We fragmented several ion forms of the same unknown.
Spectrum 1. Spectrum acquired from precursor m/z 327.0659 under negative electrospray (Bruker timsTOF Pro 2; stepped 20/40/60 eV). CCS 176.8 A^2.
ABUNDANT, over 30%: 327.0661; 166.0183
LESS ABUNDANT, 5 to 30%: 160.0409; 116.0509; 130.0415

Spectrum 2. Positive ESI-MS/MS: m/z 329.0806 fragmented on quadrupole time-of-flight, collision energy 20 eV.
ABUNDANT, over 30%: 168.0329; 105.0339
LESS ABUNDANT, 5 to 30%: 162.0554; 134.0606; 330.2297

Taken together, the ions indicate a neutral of 328.0732 from 327.0659 as [M-H]-, 328.0733 from 329.0806 as [M+H]+.
1. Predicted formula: C16H13ClN4O2
2. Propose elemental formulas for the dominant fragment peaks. from the [M-H]- precursor, 166.0183 C7H5ClN3-; 160.0409 C9H6NO2-; 130.0415 C7H4N3-; 116.0509 C8H6N-
3. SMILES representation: C(NC(=O)c1ccccc1)C(=O)Nc1n[nH]c2c(Cl)cccc12
